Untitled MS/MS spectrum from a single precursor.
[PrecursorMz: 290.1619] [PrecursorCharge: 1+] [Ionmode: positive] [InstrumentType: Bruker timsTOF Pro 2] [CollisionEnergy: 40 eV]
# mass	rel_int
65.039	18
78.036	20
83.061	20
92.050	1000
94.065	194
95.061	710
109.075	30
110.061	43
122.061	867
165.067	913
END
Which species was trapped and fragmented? [M+H]+
Assigned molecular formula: C14H19N5O2
What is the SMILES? C(=O)(NCc1cccnc1OC)N(C)Cc1cnn(C)c1
